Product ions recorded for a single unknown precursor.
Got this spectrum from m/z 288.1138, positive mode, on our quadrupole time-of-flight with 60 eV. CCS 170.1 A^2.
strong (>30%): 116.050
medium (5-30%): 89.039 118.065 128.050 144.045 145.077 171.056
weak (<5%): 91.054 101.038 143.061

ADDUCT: [M+H]+
FORMULA: C18H13N3O
SMILES: O=C(Nc1cnc2ccccc2c1)c1cccc2[nH]ccc12
NAME: N-(quinolin-3-yl)-1H-indole-4-carboxamide
